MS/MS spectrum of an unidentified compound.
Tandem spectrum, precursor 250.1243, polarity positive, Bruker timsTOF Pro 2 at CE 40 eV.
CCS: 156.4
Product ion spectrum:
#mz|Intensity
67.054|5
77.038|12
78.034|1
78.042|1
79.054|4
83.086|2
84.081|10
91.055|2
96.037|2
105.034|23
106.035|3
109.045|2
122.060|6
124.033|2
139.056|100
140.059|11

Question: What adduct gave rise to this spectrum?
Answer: [M+H-CH3OH]+
Question: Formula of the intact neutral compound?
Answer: C15H20FNO3
Question: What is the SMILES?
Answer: O(C)CC1CCC1NC(=O)Cc1ccc(OC)c(F)c1
